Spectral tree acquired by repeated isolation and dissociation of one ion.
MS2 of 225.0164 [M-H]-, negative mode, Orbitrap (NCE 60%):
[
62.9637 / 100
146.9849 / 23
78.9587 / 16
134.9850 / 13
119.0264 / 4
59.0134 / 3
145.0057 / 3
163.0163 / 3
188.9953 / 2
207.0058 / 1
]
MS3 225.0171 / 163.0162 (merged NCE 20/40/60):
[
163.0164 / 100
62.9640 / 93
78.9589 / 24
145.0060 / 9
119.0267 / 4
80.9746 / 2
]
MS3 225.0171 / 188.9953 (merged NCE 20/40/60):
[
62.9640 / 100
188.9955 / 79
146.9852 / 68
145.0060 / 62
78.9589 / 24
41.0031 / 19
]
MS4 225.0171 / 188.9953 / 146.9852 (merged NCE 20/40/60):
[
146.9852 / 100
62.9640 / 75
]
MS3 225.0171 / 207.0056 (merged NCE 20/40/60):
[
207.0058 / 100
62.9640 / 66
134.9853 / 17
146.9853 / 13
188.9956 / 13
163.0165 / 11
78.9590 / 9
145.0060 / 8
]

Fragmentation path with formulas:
C6H10O7P-, minus CH2O3 gives C5H8O4P-
C6H10O7P-, minus H4O2 gives C6H6O5P-, minus C2H2O gives C4H4O4P-
C6H10O7P-, minus H2O gives C6H8O6P-
Question: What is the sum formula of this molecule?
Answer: C6H11O7P
Question: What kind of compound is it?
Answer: Carboxylic acids and derivatives / Dicarboxylic acids and derivatives
Question: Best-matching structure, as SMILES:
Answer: O=C(O)CCC(CP(=O)(O)O)C(=O)O
